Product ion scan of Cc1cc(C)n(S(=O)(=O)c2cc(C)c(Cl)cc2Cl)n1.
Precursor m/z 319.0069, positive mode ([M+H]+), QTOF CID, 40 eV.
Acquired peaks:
(111.000, 6%)
(123.000, 25%)
(146.977, 9%)
(158.977, 100%)
(174.972, 18%)
(186.983, 10%)
CCS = 161.8
